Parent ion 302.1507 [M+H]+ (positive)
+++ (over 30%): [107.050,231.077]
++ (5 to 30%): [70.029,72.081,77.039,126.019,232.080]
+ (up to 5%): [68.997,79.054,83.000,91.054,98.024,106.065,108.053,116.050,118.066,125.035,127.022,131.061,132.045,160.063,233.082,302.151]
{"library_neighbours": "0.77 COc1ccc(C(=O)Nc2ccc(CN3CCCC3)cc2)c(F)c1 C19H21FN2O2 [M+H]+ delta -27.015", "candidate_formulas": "C16H19N3O3 (+2.6 ppm), C15H24ClNO3 (-3.5 ppm), C10H20N7O2P (+6.0 ppm), C11H25F2N3S2 (-7.9 ppm); 30 CHNOPSFCl formulas within 10 ppm", "formula": "C16H19N3O3", "precursor_ion": "C16H20N3O3+", "diagnostic_ions": "77.039 = phenyl", "smiles": "COc1cc(C(=O)Nc2ccc(CN3CCCC3)cc2)on1", "instrument": "Bruker timsTOF Pro 2", "collision_energy": "stepped 20/40/60 eV", "ccs": "181.7"}
